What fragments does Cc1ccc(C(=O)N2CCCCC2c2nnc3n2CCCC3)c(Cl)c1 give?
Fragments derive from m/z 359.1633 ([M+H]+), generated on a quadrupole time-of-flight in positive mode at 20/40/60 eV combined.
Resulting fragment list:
89.0397;22[C7H5+] 124.0879;269[C6H10N3+] 125.0162;148[C7H6Cl+] 153.0112;937[C8H6ClO+] 236.0848;33[C13H15ClNO+] 276.0910;77 359.1652;999[C19H24ClN4O+]
CCS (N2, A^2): 184.6
